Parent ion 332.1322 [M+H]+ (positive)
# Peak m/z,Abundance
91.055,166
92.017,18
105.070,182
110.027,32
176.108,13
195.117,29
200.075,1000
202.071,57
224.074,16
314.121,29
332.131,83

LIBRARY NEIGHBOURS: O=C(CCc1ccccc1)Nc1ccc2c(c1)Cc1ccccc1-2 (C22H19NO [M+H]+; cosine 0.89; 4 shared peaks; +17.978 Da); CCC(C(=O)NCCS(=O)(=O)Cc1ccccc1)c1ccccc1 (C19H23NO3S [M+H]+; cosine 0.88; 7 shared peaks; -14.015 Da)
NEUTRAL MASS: 331.1242
FORMULA: C18H21NO3S
DIAGNOSTIC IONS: 91.055 = benzyl/tropylium
SMILES: Cc1ccccc1CC(=O)NCCS(=O)(=O)Cc1ccccc1
INSTRUMENT: Bruker timsTOF Pro 2
COLLISION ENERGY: 20 eV
CCS: 176.7
